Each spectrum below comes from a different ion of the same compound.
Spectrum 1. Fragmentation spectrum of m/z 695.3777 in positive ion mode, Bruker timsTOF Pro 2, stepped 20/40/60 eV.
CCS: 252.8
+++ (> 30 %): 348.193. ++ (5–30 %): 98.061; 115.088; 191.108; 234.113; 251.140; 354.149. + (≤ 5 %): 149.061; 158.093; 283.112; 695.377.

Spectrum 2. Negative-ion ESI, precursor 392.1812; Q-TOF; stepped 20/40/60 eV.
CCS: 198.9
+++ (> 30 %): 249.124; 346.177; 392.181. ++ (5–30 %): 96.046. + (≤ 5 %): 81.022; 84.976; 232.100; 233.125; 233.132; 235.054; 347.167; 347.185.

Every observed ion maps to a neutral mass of 347.1852 from 695.3777 as [2M+H]+, 347.1830 from 392.1812 as [M+HCOO]-.
Molecular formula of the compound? C18H25N3O4. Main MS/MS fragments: from the [M+HCOO]- precursor, 347.185 C18H25N3O4-; 346.177 C18H24N3O4-; 249.124 C13H17N2O3-; 96.046 C5H6NO-; 81.022 C4H3NO-. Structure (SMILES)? CN1CC(NC(=O)NCC(C)(C)c2ccc3c(c2)OCCO3)CC1=O.
